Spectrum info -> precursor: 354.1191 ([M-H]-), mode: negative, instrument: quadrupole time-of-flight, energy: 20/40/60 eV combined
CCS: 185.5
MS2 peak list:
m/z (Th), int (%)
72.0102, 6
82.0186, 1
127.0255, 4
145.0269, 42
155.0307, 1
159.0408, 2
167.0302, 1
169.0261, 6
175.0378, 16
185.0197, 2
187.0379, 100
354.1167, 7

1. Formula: C15H16F3N5O2
2. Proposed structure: c1ccc(C2CN(C(=O)Cn3cnnn3)C(C)CO2)cc1C(F)(F)F
